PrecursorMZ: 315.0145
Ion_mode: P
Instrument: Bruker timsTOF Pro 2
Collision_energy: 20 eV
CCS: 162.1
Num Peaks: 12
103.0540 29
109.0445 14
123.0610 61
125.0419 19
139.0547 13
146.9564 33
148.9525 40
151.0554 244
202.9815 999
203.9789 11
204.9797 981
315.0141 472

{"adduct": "[M+H]+", "neutral_mass": "314.0066", "precursor_ion": "C12H13BrFN2O2+", "fragments": "202.9815 C6H8BrN2O+; 151.0554 C9H8FO+; 123.0610 C8H8F+", "formula": "C12H12BrFN2O2", "rdbe": "7", "smiles": "OC(COc1ccc(F)cc1)Cn1cc(Br)cn1"}
